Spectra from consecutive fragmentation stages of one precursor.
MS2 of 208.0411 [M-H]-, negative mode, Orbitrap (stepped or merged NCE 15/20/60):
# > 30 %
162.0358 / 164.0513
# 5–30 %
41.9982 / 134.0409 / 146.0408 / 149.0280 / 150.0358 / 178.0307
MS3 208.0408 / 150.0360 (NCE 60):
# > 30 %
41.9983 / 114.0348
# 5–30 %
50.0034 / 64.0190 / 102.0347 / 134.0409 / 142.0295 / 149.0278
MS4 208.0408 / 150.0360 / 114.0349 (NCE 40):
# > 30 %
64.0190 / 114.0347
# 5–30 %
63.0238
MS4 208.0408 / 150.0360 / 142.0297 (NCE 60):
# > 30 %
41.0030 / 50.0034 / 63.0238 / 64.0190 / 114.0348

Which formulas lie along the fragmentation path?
C10H7FNO3-, minus C2H2O2 gives C8H5FNO-, minus FHO gives C8H4N-
FORMULA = C10H8FNO3
SMILES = C(=O)(O)C1CC(=O)Nc2cc(F)ccc21
